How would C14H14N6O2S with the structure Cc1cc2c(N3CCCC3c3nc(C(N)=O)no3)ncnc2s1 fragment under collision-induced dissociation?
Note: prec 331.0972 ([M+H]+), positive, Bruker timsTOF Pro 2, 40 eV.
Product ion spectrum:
218.075(1.000) C11H12N3S+
191.049(0.229)
164.041(0.106)
149.017(0.103) C7H5N2S+
190.044(0.077) C9H8N3S+
220.071(0.057)
288.092(0.048) C13H14N5OS+
203.051(0.044)
201.048(0.043) C11H9N2S+
70.065(0.036) C4H8N+
189.049(0.032) C10H9N2S+
